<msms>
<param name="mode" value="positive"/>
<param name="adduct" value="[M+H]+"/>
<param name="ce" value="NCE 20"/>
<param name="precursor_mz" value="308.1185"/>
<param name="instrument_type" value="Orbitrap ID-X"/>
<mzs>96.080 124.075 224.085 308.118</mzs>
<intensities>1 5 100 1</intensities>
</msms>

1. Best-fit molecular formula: C13H17N5O2S
2. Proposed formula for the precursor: C13H18N5O2S+
3. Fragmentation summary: 224.085 C10H14N3OS+; 124.075 C7H10NO+
4. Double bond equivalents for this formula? 8
5. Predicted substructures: amide; tertiary amine; piperidine; thiazole
6. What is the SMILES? Cc1noc(C2CCCCN2CC(=O)Nc2nccs2)n1
